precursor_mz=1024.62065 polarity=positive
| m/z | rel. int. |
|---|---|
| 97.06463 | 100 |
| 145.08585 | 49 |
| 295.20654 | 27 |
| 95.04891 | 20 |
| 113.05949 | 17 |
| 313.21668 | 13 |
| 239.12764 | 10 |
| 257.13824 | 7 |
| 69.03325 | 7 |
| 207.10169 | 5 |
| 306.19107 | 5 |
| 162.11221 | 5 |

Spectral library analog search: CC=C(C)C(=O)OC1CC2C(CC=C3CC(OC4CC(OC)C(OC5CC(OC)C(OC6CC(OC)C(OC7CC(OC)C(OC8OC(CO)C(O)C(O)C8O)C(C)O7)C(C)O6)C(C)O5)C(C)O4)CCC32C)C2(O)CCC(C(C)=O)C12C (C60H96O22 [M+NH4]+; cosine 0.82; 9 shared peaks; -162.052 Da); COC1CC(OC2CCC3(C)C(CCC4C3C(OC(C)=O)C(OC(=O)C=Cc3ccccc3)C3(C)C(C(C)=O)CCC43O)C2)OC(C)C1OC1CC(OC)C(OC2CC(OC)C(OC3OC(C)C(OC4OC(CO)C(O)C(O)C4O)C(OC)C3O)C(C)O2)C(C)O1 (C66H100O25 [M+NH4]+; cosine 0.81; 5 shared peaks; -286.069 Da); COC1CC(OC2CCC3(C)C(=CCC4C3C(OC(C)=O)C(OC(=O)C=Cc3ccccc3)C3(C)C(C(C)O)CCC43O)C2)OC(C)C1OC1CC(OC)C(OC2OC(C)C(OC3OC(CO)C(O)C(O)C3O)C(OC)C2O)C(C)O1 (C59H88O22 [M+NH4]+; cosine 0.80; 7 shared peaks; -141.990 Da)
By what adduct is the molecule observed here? [M+NH4]+
Neutral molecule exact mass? 1006.5865
What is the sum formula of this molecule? C54H86O17
Key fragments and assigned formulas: 313.21668 C21H29O2+; 145.08585 C7H13O3+; 113.05949 C6H9O2+; 97.06463 C6H9O+; 95.04891 C6H7O+
Classification: Steroidal glycosides
Suggested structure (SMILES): O(C1CC(OC)C(OC2CC(OC)C(O)C(C)O2)C(C)O1)C1C(C)OC(OC2C(C)OC(OC3CCC4(C)C(=CCC5C4CC(OC(=O)C(C)=CC)C4(C)C(C(C)=O)CCC54O)C3)CC2OC)CC1OC
Which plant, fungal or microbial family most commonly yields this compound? Apocynaceae
Instrument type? Orbitrap ID-X
Which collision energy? NCE 20
